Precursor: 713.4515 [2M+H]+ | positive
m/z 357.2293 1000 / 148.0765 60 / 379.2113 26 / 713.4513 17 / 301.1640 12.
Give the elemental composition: C20H28N4O2. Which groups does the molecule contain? amide; benzene ring; pyrazole. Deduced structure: c1(C(C)C)cc(C(=O)NCc2ccc(NC(C)=O)cc2)nn1C(C)(C)C. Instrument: Bruker timsTOF Pro 2. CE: 20 eV. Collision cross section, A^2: 266.5.
